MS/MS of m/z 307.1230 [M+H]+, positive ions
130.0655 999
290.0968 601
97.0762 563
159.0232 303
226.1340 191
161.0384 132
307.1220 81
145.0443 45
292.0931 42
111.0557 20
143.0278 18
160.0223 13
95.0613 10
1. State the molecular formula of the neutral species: C14H18N4O2S
2. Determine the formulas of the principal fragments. 290.0968 C14H16N3O2S+, 130.0655 C9H8N+, 97.0762 C5H9N2+
3. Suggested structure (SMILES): Cc1ncc(S(=O)(=O)NC2Cc3ccccc3C2N)n1C
4. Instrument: Bruker timsTOF Pro 2
5. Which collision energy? 20 eV
6. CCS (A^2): 171.6
